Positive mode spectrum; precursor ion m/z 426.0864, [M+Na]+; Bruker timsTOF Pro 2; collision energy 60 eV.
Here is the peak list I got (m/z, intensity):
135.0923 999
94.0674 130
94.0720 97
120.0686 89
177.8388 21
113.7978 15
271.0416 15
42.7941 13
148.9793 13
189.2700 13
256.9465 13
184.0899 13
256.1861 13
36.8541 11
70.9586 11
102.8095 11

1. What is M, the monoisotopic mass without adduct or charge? 403.0967
2. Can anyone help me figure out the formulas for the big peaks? 135.0923 C8H11N2+; 120.0686 C7H8N2+
3. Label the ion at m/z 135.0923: C8H11N2+
4. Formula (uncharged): C19H19Cl2N5O
5. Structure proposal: Cc1ccc(-n2ncc(NC3CCCc4c3cnn4C)c(Cl)c2=O)cc1Cl
